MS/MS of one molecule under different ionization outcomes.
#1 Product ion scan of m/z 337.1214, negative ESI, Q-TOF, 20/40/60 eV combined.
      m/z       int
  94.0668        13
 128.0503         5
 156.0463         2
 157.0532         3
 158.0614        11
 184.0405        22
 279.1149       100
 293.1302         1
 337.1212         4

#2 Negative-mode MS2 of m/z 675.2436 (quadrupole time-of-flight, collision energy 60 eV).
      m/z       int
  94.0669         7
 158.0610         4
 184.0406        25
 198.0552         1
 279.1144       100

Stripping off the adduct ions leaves 338.1287 from 337.1214 as [M-H]-; 338.1254 from 675.2436 as [2M-H]-.
{"formula": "C19H18N2O4", "fragments": "from the [2M-H]- precursor, 279.1144 C17H15N2O2-, 184.0406 C11H6NO2-, 158.0610 C10H8NO-, 94.0669 C6H8N-", "name": "2-{[4-(2,5-dimethyl-1H-pyrrole-3-amido)naphthalen-1-yl]oxy}acetic acid", "smiles": "Cc1cc(C(=O)Nc2ccc(OCC(=O)O)c3ccccc23)c(C)[nH]1"}
